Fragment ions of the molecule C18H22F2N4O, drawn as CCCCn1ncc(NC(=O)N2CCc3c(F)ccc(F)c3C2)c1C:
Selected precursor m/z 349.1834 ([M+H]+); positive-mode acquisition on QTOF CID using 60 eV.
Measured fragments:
strong (>30%): 124.0513 [C5H6N3O+]
medium (5-30%): 81.0458 82.0532 [C4H6N2+] 96.0565 107.0251 [C5H3N2O+] 178.0471 [C10H6F2N+] 180.1150 [C9H14N3O+]
weak (<5%): 97.0406 [C4H5N2O+] 127.0365 [C7H5F2+] 133.0454 135.0482 151.0365 [C9H5F2+] 153.0516 [C9H7F2+] 170.0782 [C9H10F2N+]
Ion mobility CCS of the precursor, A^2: 190.1
